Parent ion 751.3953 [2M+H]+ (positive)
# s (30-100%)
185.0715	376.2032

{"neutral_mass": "375.1947", "formula": "C23H25N3O2", "fragments": "376.2032 C23H26N3O2+; 185.0715 C11H9N2O+", "smiles": "C1CN(C(=O)c2ccc(-n3ccc(C)n3)cc2)CCC1COc1ccccc1", "name": "1-[4-(3-methyl-1H-pyrazol-1-yl)benzoyl]-4-(phenoxymethyl)piperidine", "instrument": "Bruker timsTOF Pro 2", "collision_energy": "20/40/60 eV combined", "ccs": "271.2"}
